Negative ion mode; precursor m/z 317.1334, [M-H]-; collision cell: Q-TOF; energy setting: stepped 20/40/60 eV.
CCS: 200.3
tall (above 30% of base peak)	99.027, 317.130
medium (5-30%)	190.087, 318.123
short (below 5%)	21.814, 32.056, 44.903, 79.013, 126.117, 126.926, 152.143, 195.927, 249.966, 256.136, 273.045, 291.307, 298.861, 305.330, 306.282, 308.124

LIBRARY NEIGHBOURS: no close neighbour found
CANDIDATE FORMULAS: C10H22N8S2 (-0.7 ppm), C17H22N2O2S (+1.5 ppm), C12H23ClN6S (+4.2 ppm), C9H18F4N6O2 (-6.5 ppm), C15H21F3N2S (+9.2 ppm); 46 CHNOPSFCl formulas within 10 ppm
FORMULA: C17H22N2O2S
SMILES: Cc1ccc(CC(CO)NC(=O)c2scnc2C(C)C)cc1
